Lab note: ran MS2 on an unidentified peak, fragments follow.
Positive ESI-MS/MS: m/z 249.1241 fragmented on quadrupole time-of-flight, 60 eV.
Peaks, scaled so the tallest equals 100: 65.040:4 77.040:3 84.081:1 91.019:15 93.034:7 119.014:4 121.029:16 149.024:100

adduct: [M+H]+
formula: C13H16N2O3
smiles: NC1CCCN(C(=O)c2cccc3c2OCO3)C1
name: 1-(1,3-dioxaindane-4-carbonyl)piperidin-3-amine
